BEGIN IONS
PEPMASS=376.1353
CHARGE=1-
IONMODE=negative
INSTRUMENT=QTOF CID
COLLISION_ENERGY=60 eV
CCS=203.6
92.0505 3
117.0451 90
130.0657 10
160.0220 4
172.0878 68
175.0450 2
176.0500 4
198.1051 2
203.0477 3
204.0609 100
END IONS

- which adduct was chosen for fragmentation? [M-H]-
- What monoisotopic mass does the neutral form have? 377.1423
- Molecular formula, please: C19H19N7S
- Formula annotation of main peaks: 204.0609 C10H10N3S-, 172.0878 C10H10N3-
- Functional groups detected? thioether, benzene ring
- Structure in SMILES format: CCc1ccc(-c2nnc(SC(C)c3nnnn3-c3ccccc3)[nH]2)cc1
